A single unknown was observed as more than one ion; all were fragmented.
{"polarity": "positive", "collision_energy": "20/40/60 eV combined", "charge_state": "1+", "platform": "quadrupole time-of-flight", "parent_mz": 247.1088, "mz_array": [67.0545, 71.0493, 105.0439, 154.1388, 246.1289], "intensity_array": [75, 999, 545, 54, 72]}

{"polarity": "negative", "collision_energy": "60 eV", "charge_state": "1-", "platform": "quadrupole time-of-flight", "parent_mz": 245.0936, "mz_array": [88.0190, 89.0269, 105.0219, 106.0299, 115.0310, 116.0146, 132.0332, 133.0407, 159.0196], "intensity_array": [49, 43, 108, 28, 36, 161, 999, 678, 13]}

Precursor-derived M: 246.1015 from 247.1088 as [M+H]+, 246.1009 from 245.0936 as [M-H]-.
Assigned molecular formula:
C13H14N2O3
Q: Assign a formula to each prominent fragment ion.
from the [M-H]- precursor, 133.0407 C7H5N2O-, 132.0332 C7H4N2O-, 116.0146 C7H2NO-, 105.0219 C6H3NO-, 88.0190 C6H2N-
Report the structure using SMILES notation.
N#Cc1ccc(O)c(NC(=O)CC2CCCO2)c1
Which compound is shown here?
N-(5-cyano-2-hydroxyphenyl)-2-(oxolan-2-yl)acetamide
